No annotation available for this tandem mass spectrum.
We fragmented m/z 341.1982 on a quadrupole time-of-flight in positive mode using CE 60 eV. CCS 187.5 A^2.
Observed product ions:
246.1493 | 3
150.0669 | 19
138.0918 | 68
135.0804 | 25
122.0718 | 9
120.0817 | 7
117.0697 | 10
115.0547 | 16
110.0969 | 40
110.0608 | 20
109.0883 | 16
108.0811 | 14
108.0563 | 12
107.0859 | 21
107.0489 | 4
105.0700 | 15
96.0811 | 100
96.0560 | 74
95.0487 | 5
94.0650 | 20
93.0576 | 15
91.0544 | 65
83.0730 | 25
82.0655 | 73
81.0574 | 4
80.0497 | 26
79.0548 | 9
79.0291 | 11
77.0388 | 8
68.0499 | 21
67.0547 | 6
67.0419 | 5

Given [M+H]+, one obtains M = 341.1982 - 1.0073 = 340.1909 Da.
A 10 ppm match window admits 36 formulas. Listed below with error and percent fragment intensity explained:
C16H25FN4O3 -0.4 ppm, 100%
C17H29N2O3P -1.9 ppm, 100%
C19H24N4O2 +2.9 ppm, 100%
C16H28N4O2S -7.0 ppm, 100%
C12H21FN10O +7.5 ppm, 100%
Result: C19H24N4O2 (+2.9 ppm, RDBE 10). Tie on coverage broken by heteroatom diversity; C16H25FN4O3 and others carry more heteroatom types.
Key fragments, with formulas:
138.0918 C8H12NO+, loss of C11H13N3O
110.0969 C7H12N+, loss of C12H13N3O2
96.0811 C6H10N+, loss of C13H15N3O2
96.0560 C4H6N3+, loss of C15H19NO2
91.0544 C7H7+, loss of C12H18N4O2
82.0655 C5H8N+, loss of C14H17N3O2
80.0497 C5H6N+, loss of C14H19N3O2
Portions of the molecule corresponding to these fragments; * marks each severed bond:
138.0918 *CCN1CCC(C(*)=O)CC1
110.0969 *CCN1CCC(*)CC1
96.0811 *CN1CCC(*)CC1
96.0560 *Nc1ncccn1
So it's C1CN(CCOc2ccc(C)cc2)CCC1C(=O)Nc1ncccn1, which fits C19H24N4O2.
